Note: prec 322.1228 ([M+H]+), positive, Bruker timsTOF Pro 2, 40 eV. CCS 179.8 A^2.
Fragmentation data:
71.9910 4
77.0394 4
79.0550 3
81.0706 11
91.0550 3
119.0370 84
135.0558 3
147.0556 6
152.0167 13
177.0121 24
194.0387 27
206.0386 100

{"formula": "C15H19N3O3S", "smiles": "Oc1ccc(-c2nnc(NCCC3(O)CCOCC3)s2)cc1", "name": "4-(2-{[5-(4-hydroxyphenyl)-1,3,4-thiadiazol-2-yl]amino}ethyl)oxan-4-ol"}
